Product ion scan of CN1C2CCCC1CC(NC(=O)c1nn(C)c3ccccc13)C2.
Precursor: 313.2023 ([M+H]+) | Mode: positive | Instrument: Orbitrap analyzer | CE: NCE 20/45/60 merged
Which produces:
70.0649[0.26]
79.0540[0.15]
81.0697[0.12]
96.0806[0.07]
97.0884[0.06]
138.1277[0.78]
159.0553[0.24]
313.2025[1.00]
